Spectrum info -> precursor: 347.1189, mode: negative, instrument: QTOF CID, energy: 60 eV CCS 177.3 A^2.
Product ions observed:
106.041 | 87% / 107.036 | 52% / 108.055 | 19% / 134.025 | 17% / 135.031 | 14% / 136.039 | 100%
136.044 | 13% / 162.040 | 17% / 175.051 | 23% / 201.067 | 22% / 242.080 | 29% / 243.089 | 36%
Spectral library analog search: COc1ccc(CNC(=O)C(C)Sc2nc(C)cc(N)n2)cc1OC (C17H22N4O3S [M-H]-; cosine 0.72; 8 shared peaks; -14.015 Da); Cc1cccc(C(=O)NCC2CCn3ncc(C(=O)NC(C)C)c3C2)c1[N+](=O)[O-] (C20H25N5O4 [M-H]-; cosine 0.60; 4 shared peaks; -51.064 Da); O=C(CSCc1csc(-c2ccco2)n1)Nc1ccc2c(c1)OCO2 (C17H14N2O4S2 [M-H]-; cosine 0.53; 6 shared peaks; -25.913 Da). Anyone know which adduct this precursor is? [M-H]-. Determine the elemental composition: C16H20N4O3S. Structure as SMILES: COc1ccc(CNC(=O)CSc2nc(C)cc(N)n2)cc1OC.
